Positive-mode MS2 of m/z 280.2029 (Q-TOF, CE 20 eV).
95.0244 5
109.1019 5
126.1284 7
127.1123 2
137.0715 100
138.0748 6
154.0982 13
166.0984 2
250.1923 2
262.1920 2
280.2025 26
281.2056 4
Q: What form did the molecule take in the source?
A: [M+H]+
Q: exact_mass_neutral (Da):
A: 279.1947
Q: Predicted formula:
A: C15H25N3O2
Q: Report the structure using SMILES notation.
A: CCCn1cc(C(=O)NCC2CCOC2C(C)C)cn1
